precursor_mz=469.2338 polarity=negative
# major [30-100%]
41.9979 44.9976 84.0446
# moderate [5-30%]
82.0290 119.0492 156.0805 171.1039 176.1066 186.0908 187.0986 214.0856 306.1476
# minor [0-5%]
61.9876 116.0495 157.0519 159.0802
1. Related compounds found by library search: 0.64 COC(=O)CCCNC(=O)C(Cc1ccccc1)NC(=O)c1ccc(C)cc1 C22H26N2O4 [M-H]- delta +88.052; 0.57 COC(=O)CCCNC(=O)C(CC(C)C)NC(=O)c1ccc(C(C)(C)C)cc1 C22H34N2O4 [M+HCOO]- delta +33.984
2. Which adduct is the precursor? [M+HCOO]-
3. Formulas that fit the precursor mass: C25H32N2O4 (-1.4 ppm), C20H32F4N2O3 (+1.6 ppm), C20H35F3N2O2S (-3.6 ppm); 39 CHNOPSFCl formulas within 5 ppm
4. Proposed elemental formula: C25H32N2O4
5. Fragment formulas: 214.0856 C13H12NO2-, 186.0908 C12H12NO-, 176.1066 C11H14NO-, 156.0805 C11H10N-, 84.0446 C4H6NO-, 82.0290 C4H4NO-, 44.9976 CHO2-, 41.9979 CNO-
6. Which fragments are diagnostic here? 41.9979 = cyanate
7. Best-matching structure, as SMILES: COC(=O)CCCNC(=O)C(Cc1ccccc1)NC(=O)c1ccc(C(C)(C)C)cc1
8. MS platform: Orbitrap ID-X
9. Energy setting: 60% (normalized)
